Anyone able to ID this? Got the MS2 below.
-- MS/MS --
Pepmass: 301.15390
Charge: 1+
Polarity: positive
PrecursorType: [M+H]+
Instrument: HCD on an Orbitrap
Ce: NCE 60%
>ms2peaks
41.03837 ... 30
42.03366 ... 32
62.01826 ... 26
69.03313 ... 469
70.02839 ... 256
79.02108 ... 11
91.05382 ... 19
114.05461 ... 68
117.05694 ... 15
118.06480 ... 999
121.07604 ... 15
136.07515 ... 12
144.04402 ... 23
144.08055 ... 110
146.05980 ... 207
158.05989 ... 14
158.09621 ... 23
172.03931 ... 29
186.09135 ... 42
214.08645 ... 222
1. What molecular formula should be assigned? C17H20N2O3
2. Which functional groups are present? amide, benzene ring, morpholine
3. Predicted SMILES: O=C(c1cccc2c1CCN2C(=O)C1CC1)N1CCOCC1
